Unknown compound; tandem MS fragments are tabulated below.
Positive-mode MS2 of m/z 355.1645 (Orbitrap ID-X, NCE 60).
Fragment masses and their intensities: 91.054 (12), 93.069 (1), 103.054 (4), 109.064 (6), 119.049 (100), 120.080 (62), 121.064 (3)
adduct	[M+H]+
formula	C20H22N2O4
smiles	COC(=O)C(Cc1ccccc1)NC(=O)CNC(=O)c1ccc(C)cc1
